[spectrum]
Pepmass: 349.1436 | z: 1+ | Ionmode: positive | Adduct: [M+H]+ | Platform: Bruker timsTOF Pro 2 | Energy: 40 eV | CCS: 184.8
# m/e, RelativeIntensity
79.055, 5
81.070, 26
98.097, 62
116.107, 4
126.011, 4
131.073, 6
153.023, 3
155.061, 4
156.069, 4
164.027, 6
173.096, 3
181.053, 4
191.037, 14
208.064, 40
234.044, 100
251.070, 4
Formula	C17H21ClN4O2
Smiles	Cc1cn(-c2ccc(Cl)cc2)nc1NC(=O)NC1CCCCC1O
Name	3-[1-(4-chlorophenyl)-4-methyl-1H-pyrazol-3-yl]-1-(2-hydroxycyclohexyl)urea
